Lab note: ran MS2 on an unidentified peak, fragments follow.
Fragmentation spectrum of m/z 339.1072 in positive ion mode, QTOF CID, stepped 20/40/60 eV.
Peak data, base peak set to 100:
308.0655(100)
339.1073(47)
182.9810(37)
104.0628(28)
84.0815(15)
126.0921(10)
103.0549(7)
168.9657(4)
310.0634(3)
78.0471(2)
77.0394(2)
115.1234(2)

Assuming [M+H]+, what neutral mass results? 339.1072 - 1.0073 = 338.0999 Da.
The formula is C16H23BrN2O (+1.6 ppm, RDBE 6).
Identify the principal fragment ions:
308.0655 C15H19BrNO+, loss of methylamine (CH5N)
182.9810 C8H8Br+, loss of C8H16N2O
168.9657 C7H6Br+, loss of C9H18N2O
126.0921 C7H12NO+, loss of C9H12BrN
104.0628 C8H8+, loss of C8H16BrN2O
103.0549 C8H7+, loss of C8H17BrN2O
84.0815 C5H10N+, loss of C11H14BrNO
It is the C16H23BrN2O compound drawn as CNCC1CCCN1C(=O)CC(C)c1ccccc1Br.
Alternative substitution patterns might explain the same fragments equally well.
